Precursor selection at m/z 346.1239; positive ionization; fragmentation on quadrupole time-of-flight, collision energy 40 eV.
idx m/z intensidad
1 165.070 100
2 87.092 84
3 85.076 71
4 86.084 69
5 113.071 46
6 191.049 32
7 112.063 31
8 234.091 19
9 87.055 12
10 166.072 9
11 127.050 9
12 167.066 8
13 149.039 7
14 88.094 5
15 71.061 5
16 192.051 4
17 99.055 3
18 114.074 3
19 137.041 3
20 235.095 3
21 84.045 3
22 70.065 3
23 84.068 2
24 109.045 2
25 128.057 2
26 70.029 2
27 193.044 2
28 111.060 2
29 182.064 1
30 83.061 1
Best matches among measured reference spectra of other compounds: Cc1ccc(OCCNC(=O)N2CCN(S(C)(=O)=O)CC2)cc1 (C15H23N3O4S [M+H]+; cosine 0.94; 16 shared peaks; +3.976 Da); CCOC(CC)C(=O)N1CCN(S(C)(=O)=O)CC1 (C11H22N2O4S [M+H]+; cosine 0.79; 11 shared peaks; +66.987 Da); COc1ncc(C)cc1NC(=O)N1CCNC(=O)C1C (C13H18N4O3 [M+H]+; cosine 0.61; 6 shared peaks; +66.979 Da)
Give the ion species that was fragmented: [M+H]+
Chemical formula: C14H20FN3O4S
Suggested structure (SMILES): CS(=O)(=O)N1CCN(C(=O)NCCOc2ccc(F)cc2)CC1
Assigned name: N-[2-(4-fluorophenoxy)ethyl]-4-methanesulfonylpiperazine-1-carboxamide
